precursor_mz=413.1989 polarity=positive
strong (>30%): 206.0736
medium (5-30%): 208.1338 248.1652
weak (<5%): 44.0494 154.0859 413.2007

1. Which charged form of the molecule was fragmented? [M+H]+
2. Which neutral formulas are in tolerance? C24H29ClN2O2 (-0.3 ppm), C16H33ClN4O4S (+1.3 ppm), C17H34ClFN4S2 (+4.6 ppm); 54 CHNOPSFCl formulas within 5 ppm
3. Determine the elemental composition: C24H29ClN2O2
4. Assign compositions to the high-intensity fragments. 248.1652 C15H22NO2+; 208.1338 C12H18NO2+; 206.0736 C12H13ClN+
5. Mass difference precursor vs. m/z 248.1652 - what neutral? C9H8ClN
6. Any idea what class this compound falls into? Indoles and derivatives / Indoles
7. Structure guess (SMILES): CC(C)(Cc1c[nH]c2ccc(Cl)cc12)NCCOc1ccccc1OCC1CC1
8. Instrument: Orbitrap ID-X
9. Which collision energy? NCE 20
